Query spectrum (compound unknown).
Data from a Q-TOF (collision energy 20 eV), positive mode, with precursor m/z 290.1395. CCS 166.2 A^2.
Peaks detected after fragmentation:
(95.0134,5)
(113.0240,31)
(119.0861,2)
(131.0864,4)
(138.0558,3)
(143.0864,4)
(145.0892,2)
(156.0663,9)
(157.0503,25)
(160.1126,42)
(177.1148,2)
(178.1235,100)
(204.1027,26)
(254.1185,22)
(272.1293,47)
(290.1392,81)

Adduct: [M+H]+
Formula: C16H19NO4
Smiles: C1C(c2ccccc2C)OCCN1C(=O)C1(C(=O)O)CC1
Name: 1-[2-(2-methylphenyl)morpholine-4-carbonyl]cyclopropane-1-carboxylic acid
